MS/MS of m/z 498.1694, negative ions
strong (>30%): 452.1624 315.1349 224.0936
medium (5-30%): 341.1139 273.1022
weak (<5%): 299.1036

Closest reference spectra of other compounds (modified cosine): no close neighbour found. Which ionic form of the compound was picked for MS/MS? [M+HCOO]-. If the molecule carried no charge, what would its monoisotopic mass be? 453.1713. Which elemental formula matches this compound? C25H20FN7O. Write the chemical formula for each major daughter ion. 452.1624 C25H19FN7O-, 315.1349 C18H15N6-, 224.0936 C12H10N5-. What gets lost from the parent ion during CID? CH2O2 (formic acid from the adduct) to 452.1624. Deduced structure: c1(NC(=O)Nc2cccc(Nc3ncnc4cc(-c5cnn(C)c5)ccc34)c2)cccc(F)c1. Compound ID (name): SP-96. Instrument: Orbitrap ID-X, MSn scans merged into one pseudo-MS2. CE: stepped or merged NCE 15/20/40/60.
